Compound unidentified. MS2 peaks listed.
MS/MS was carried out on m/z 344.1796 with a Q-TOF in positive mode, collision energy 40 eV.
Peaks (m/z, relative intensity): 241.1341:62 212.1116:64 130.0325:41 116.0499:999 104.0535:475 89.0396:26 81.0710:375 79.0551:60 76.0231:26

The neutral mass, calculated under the [M+H]+ assumption, is 344.1796 - 1.0073 = 343.1723 Da.
We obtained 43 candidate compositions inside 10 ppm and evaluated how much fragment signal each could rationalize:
C19H25N3OS +1.4 ppm, 100%
C17H30NO2PS -3.4 ppm, 100%
C12H22FN9S +5.9 ppm, 100%
Fragment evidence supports C19H25N3OS and C12H22FN9S equally; accepted formula C19H25N3OS at +1.4 ppm with RDBE 9.
Which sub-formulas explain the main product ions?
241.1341 C15H17N2O+, loss of C4H9NS
212.1116 C11H18NOS+, loss of C8H8N2
130.0325 C5H8NOS+, loss of C14H18N2
116.0499 C8H6N+, loss of C11H20N2OS
104.0535 C4H10NS+, loss of C15H16N2O
81.0710 C6H9+, loss of C13H17N3OS
79.0551 C6H7+, loss of C13H19N3OS
Bond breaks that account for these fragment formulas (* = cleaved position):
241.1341 *C(=O)C1CCC(NCc2cccc(C#N)c2)CC1
212.1116 *C1CCC(C(=O)N2CCSCC2)CC1
130.0325 *C(=O)N1CCSCC1
116.0499 *Cc1cccc(C#N)c1
Solution: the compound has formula C19H25N3OS and SMILES N#Cc1cccc(CNC2CCC(C(=O)N3CCSCC3)CC2)c1.
